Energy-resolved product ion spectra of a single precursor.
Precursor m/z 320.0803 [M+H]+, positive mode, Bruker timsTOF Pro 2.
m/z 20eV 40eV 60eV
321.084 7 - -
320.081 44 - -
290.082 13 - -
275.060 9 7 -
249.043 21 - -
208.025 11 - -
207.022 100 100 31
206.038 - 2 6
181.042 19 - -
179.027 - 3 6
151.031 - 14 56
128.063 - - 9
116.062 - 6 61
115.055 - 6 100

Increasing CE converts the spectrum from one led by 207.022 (C11H8ClO2+) to one led by 115.055 (C9H7+).
Question: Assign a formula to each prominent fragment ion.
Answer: 207.022 C11H8ClO2+, 181.042 C10H10ClO+, 151.031 C9H8Cl+, 116.062 C9H8+, 115.055 C9H7+
Question: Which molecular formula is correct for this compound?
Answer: C15H14ClN3O3
Question: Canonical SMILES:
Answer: CCc1nonc1NC(=O)c1oc2cc(C)c(Cl)cc2c1C
